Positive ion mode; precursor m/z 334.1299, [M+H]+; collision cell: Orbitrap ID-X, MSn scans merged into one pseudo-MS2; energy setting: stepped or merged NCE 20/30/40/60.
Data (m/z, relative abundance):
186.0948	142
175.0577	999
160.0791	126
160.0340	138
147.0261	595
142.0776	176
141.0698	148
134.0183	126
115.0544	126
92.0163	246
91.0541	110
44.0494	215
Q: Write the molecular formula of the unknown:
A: C18H23NOS2
Q: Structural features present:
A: amide, thioether, benzene ring, thiophene
Q: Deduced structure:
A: C1CCC(SCC(=O)NC(C)Cc2csc3ccccc23)C1
